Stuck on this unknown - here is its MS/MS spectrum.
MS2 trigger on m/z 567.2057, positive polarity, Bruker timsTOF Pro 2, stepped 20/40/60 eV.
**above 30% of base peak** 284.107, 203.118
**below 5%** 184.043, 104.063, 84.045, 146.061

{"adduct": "[2M+H]+", "formula": "C12H17N3O3S", "name": "N-{[4-(sulfamoylmethyl)phenyl]methyl}azetidine-1-carboxamide", "smiles": "NS(=O)(=O)Cc1ccc(CNC(=O)N2CCC2)cc1"}
